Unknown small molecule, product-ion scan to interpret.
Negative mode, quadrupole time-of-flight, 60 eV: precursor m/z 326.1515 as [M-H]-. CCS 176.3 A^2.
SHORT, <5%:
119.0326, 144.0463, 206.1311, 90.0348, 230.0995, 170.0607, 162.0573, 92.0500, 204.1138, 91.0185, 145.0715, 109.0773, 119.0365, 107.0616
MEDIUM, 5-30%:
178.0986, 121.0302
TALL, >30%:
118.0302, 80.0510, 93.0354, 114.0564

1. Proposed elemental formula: C18H21N3O3
2. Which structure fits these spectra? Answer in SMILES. Cn1cccc1CNC(=O)C1CCCN1C(=O)c1ccccc1O
3. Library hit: 1-(2-hydroxybenzoyl)-N-[(1-methyl-1H-pyrrol-2-yl)methyl]pyrrolidine-2-carboxamide
